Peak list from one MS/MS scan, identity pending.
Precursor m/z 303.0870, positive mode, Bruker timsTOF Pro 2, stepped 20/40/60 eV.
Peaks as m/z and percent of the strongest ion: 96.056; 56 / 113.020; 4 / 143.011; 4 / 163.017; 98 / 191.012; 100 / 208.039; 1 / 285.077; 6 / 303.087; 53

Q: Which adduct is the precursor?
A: [M+H]+
Q: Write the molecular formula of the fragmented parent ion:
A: C12H11F4N4O+
Q: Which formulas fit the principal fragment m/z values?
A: 285.077 C12H9F4N4+, 191.012 C8H3F4O+, 143.011 C7H2F3+, 96.056 C4H6N3+
Q: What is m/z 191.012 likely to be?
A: C8H3F4O+
Q: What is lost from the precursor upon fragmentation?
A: H2O (water) to 285.077
Q: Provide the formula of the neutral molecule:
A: C12H10F4N4O
Q: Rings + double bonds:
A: 8
Q: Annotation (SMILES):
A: Cc1nc(CNC(=O)c2ccc(F)c(C(F)(F)F)c2)n[nH]1
